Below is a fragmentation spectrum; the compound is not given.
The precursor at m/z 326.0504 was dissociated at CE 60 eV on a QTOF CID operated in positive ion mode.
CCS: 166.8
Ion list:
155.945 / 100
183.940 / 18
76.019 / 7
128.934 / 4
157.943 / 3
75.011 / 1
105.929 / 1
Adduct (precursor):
[M+H]+
Main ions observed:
183.940 C6H3BrNO+; 155.945 C5H3BrN+; 76.019 C5H2N+
Mass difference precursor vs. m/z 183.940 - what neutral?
C7H14N2O
Provide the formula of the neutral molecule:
C13H16BrN3O2
Structure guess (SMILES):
CC1CCC(C(N)=O)CN1C(=O)c1cncc(Br)c1
